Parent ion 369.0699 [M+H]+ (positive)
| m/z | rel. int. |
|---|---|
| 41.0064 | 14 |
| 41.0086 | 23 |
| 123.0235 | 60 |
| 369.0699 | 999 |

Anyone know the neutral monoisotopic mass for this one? 368.0631. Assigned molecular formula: C19H13FN2O3S. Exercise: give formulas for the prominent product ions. 123.0235 C7H4FO+. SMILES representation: O=C(CSc1ccc(-c2ccc3c(c2)OCO3)nn1)c1ccc(F)cc1. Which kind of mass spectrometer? Orbitrap ID-X. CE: 20% (normalized).
